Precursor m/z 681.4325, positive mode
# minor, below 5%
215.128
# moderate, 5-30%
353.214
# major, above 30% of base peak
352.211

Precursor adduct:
[2M+Na]+
Assigned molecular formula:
C18H27N5O
Which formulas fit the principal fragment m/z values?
352.211 C18H27N5NaO+
Degree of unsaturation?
8
Does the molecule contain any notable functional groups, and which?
amide, secondary amine, tertiary amine, pyrrolidine, pyrimidine
Deduced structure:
N1C(C(=O)N2CCC(N(C)Cc3ncccn3)C2)CCC1C1CC1
Instrument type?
Bruker timsTOF Pro 2
Energy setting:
20/40/60 eV combined
CCS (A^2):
271.3
